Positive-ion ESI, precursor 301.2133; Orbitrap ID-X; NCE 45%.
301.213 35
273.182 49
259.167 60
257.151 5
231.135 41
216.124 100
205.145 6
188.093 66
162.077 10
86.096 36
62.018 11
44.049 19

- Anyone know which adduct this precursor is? [M+H]+
- Which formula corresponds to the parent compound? C16H24N6
- Report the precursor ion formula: C16H25N6+
- Which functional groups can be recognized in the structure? tertiary amine, piperazine
- Give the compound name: 1-{3-CYCLOBUTYL-[1,2,4]TRIAZOLO[4,3-B]PYRIDAZIN-6-YL}-4-(PROPAN-2-YL)PIPERAZINE
- SMILES: c1cc(N2CCN(C(C)C)CC2)nn2c(C3CCC3)nnc12
